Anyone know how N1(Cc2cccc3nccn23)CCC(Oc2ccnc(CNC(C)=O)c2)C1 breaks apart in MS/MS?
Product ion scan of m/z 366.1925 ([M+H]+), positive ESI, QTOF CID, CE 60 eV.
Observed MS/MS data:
# M/Z,Intensity,annotation
157.075,26,C10H9N2+
145.076,24,C9H9N2+
131.061,999,C8H7N2+
125.071,71,C6H9N2O+
119.061,186,C7H7N2+
108.045,113,C6H6NO+
104.050,89,C7H6N+
82.065,47,C5H8N+
81.045,25,
78.034,38,C5H4N+
77.039,49,C6H5+
Collision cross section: 175.1
